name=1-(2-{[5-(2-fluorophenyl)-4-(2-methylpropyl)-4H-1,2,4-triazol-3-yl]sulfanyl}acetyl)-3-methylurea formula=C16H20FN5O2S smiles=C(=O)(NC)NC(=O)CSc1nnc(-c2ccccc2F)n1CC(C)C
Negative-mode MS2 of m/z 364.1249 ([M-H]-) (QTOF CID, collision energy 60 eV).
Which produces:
strong (>30%): 218.1099 [C12H13FN3-]
medium (5-30%): 95.0298 [C6H4F-] 97.0781 155.0477 155.0513 162.0474 [C8H5FN3-] 165.0065 177.0571 193.0107 194.0188 [C8H5FN3S-] 198.1036 [C12H12N3-]
weak (<5%): 194.0248
Collision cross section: 181.2
